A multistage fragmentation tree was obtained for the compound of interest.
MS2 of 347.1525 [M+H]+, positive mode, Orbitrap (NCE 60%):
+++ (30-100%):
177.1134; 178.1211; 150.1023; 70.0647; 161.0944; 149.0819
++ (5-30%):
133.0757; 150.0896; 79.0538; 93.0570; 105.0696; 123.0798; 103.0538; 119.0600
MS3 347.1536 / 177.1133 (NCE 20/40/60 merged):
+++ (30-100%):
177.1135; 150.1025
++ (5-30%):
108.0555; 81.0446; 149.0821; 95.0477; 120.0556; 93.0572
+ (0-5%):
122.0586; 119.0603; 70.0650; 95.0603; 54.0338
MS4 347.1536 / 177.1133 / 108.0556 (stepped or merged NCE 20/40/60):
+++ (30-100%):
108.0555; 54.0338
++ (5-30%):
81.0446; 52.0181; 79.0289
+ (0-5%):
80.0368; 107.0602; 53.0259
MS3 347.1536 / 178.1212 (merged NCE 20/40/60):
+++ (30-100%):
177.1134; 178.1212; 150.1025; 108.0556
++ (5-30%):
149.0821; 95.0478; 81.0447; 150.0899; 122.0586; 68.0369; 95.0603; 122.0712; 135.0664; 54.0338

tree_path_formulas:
C17H23N4O2S+, minus C8H10O2S gives C9H13N4+, minus C4H7N gives C5H6N3+
C17H23N4O2S+, minus C8H9O2S gives C9H14N4+
{"formula": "C17H22N4O2S", "smiles": "CCc1ccc(S(=O)(=O)NCc2nccc(N3CCCC3)n2)cc1"}
